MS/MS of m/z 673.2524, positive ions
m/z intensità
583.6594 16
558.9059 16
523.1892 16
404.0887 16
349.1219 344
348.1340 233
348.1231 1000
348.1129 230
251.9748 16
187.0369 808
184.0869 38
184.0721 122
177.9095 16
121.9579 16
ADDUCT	[2M+Na]+
FORMULA	C19H19NO4
FRAGMENTS	187.0369 C9H8NaO3+, 184.0721 C10H11NNaO+
SMILES	c1cc(C(NC(=O)c2ccc3c(c2)CCC3)C(=O)O)ccc1OC
INSTRUMENT	Bruker timsTOF Pro 2
COLLISION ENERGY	40 eV
CCS	266.7
